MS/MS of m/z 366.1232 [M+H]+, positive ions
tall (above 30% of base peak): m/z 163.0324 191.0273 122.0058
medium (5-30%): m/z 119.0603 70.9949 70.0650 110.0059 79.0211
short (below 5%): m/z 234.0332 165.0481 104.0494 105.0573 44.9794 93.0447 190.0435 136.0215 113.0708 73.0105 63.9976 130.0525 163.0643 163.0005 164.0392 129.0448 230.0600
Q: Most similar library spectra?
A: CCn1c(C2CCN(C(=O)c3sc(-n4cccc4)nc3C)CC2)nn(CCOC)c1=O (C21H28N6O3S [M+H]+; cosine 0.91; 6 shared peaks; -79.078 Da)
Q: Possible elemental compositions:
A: C15H19N5O4S (+0.4 ppm), C14H17FN7O2P (-1.7 ppm), C17H21Cl2N5 (-4.0 ppm); 55 CHNOPSFCl formulas within 5 ppm
Q: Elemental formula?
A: C15H19N5O4S
Q: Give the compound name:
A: EiM08-09953
Q: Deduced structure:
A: c1(-n2cccc2)nc(C)c(C(=O)NC(CCCNC(N)=O)C(=O)O)s1
Q: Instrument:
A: Orbitrap ID-X
Q: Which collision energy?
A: 60% (normalized)
